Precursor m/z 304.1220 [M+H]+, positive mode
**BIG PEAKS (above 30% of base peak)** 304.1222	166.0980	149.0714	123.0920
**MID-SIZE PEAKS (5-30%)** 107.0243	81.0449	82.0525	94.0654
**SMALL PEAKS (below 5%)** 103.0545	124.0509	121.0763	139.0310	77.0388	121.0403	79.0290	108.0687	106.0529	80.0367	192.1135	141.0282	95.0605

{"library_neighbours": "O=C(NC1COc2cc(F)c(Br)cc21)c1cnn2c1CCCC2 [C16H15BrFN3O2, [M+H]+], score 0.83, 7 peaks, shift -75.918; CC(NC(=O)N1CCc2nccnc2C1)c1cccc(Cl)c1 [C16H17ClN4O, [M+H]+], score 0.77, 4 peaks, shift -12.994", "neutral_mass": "303.1138", "candidate_formulas": "C12H19FN3O3P (-0.3 ppm), C10H22FNO6S (-1.5 ppm), C16H18ClN3O (+2.9 ppm), C9H15ClFN9 (+8.0 ppm); 35 CHNOPSFCl formulas within 10 ppm", "formula": "C16H18ClN3O", "diagnostic_ions": "77.0388 = phenyl", "rdbe": "9", "name": "N-[1-(4-chlorophenyl)ethyl]-5H,6H,7H,8H-imidazo[1,2-a]pyridine-3-carboxamide", "smiles": "CC(NC(=O)c1cnc2n1CCCC2)c1ccc(Cl)cc1", "instrument": "Bruker timsTOF Pro 2", "collision_energy": "stepped 20/40/60 eV", "ccs": "178.7"}
